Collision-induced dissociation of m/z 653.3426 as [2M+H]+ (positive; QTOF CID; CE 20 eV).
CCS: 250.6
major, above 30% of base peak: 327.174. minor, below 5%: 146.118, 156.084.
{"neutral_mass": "326.1664", "precursor_ion": "C32H53N4O6S2+", "fragments": "327.174 C16H27N2O3S+, 146.118 C7H16NO2+", "formula": "C16H26N2O3S", "rdbe": "5", "groups": "alcohol; urea; thiophene", "smiles": "Cc1ccc(CC(C)NC(=O)NCC2(CO)CCOCC2)s1"}
